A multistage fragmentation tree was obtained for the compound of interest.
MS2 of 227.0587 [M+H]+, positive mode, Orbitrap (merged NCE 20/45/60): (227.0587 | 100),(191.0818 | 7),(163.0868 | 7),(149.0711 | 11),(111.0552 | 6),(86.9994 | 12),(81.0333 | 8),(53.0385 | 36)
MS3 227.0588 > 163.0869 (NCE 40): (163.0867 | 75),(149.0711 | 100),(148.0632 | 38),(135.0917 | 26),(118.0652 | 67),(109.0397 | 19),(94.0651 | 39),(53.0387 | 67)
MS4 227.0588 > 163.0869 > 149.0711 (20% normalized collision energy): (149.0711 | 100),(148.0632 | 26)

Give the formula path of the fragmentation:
C10H12ClN2O2+ -(CHClO)-> C9H11N2O+ -(CH2)-> C8H9N2O+
Give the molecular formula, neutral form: C10H11ClN2O2
Annotation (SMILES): O=c1c(C)c(C)n2c(CCl)c(C)c(=O)n12
What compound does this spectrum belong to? Monochlorobimane
